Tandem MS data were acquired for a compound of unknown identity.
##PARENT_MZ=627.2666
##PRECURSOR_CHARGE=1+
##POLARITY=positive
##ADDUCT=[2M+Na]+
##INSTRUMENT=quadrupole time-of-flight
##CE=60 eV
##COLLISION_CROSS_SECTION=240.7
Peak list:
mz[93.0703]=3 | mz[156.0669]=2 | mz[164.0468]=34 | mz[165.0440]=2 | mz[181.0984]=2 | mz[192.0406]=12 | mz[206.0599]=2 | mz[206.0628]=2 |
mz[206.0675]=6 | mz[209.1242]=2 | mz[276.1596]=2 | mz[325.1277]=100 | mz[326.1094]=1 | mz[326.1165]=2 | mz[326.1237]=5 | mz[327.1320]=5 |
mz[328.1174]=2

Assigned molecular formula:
C15H18N4O3
Inferred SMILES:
C#CC(CC)(CC)NC(=O)Cn1c(=O)c(C#N)cn(C)c1=O
Compound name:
2-(5-cyano-3-methyl-2,6-dioxo-1,2,3,6-tetrahydropyrimidin-1-yl)-N-(3-ethylpent-1-yn-3-yl)acetamide
